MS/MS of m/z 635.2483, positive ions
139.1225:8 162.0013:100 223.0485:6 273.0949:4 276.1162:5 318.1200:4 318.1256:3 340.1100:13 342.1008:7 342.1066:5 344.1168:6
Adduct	[2M+H]+
Formula	C16H19N3O2S
Fragments	276.1162 C14H18N3OS+; 162.0013 C8H4NOS+; 139.1225 C8H15N2+
Smiles	CC(=O)N1CCC(CN(C)C(=O)c2ccc3ncsc3c2)C1
Instrument	Bruker timsTOF Pro 2
Collision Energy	60 eV
Ccs	244.0
